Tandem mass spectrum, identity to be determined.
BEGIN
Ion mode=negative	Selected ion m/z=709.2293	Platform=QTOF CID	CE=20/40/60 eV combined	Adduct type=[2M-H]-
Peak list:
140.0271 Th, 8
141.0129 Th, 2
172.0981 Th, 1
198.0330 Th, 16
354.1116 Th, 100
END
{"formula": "C17H22ClNO5", "smiles": "Cc1cc(OCC(=O)NCC(C(=O)O)C2CCOCC2)ccc1Cl"}
